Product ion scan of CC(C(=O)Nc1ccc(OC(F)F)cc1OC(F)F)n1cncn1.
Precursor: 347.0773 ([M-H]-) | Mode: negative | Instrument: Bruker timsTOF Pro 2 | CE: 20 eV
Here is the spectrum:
```text
174.038  4% "C7H6F2NO2-"
184.022  25% "C8H4F2NO2-"
279.070  9% "C12H9F2N4O2-"
297.080  100% "C12H11F2N4O3-"
347.077  86% "C13H11F4N4O3-"
```
CCS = 170.2
